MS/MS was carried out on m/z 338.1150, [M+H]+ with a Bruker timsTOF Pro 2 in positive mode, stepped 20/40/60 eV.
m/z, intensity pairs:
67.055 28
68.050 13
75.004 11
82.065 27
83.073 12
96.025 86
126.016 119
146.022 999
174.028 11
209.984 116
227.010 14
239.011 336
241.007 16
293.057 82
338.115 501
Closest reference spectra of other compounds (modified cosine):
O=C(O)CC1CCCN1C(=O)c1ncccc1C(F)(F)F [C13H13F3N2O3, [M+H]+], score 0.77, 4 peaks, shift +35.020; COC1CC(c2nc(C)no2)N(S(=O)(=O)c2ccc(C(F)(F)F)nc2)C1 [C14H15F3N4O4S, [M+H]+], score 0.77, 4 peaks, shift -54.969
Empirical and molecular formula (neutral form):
C13H18F3N3O2S
Note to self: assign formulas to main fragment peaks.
239.011 C7H6F3N2O2S+; 209.984 C6H3F3NO2S+; 146.022 C6H3F3N+
Equivalents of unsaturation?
5
Compound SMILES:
CN(C)C(CNS(=O)(=O)c1ccc(C(F)(F)F)nc1)C1CC1
Molecule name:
N-[2-cyclopropyl-2-(dimethylamino)ethyl]-6-(trifluoromethyl)pyridine-3-sulfonamide
